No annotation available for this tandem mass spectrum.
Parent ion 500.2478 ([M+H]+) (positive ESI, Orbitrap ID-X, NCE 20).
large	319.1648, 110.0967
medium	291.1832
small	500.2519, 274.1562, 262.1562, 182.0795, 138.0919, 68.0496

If [M+H]+ is correct, the neutral compound is 500.2478 - 1.0073 = 499.2405 Da.
5 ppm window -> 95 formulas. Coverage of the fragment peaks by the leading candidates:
C23H32F3N5O4 -0.2 ppm, 100%
C21H37N7O3S2 +1.2 ppm, 100%
C26H31F2N5O3 +2.1 ppm, 100%
On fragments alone C23H32F3N5O4 and C21H37N7O3S2 are a draw. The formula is C23H32F3N5O4 (-0.2 ppm, RDBE 9).
Annotated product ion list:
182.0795 C7H11F3NO+, loss of C16H22N4O3
110.0967 C7H12N+, loss of C16H21F3N4O4
Fragments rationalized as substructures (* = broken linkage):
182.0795 *C(NC(=O)C(F)(F)F)C(C)(C)C
110.0967 *C1C2C(CN1*)C2(C)C
Verdict: Nirmatrelvir, formula C23H32F3N5O4, SMILES CC(C)(C)C(NC(=O)C(F)(F)F)C(=O)N1CC2C(C1C(=O)NC(C#N)CC1CCNC1=O)C2(C)C.
